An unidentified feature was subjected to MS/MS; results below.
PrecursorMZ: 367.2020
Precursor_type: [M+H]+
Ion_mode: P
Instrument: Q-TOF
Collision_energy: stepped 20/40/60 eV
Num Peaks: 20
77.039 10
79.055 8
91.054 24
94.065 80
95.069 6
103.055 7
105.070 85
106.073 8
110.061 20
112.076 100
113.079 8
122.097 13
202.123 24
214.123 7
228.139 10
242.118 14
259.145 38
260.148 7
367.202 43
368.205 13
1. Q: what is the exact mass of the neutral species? 366.1943
2. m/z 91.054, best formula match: C7H7+
3. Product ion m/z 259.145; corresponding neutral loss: C7H8O
4. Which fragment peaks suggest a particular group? 91.054 = benzyl/tropylium; 77.039 = phenyl
5. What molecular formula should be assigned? C22H26N2O3
6. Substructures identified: amide, secondary amine, benzene ring, pyrrolidine
7. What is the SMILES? c1c(CNC(=O)C2CC3OCCC3N2)cccc1COCc1ccccc1
